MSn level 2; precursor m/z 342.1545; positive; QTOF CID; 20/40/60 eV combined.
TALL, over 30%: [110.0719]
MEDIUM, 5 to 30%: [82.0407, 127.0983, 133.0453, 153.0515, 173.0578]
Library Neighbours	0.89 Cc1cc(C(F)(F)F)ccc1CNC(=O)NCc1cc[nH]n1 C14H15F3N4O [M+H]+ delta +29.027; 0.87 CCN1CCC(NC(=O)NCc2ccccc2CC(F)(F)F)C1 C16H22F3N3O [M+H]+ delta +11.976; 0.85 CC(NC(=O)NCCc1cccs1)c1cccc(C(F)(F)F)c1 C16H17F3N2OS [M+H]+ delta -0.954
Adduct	[M+H]+
Neutral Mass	341.1463
Candidate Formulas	C14H25F2NO4S (0.0 ppm), C15H18F3N5O (+2.6 ppm), C18H17F2N5 (+5.9 ppm); 43 CHNOPSFCl formulas within 10 ppm
Formula	C15H18F3N5O
Name	3-[(2-ethyl-2H-1,2,3-triazol-4-yl)methyl]-1-{1-[2-(trifluoromethyl)phenyl]ethyl}urea
Smiles	CCn1ncc(CNC(=O)NC(C)c2ccccc2C(F)(F)F)n1
